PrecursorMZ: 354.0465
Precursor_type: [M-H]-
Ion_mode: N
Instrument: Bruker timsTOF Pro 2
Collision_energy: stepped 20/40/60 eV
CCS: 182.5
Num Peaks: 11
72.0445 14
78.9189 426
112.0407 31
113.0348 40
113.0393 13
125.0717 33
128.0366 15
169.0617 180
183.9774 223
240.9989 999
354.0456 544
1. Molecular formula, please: C14H18BrN3O3
2. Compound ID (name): N-[({[(4-bromo-3-methylphenyl)carbamoyl]methyl}carbamoyl)methyl]propanamide
3. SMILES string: CCC(=O)NCC(=O)NCC(=O)Nc1ccc(Br)c(C)c1
